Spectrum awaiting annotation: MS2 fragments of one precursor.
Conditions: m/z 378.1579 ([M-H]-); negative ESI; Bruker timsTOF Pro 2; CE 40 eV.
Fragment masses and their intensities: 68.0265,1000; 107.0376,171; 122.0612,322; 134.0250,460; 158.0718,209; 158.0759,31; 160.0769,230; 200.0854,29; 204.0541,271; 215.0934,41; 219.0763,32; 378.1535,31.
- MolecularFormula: C20H21N5O3
- Assigned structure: COc1cccc(NC(=O)CN(C)C(=O)c2ccc(Cn3cncn3)cc2)c1
- Putative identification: N-(3-methoxyphenyl)-2-(N-methyl-1-{4-[(1H-1,2,4-triazol-1-yl)methyl]phenyl}formamido)acetamide
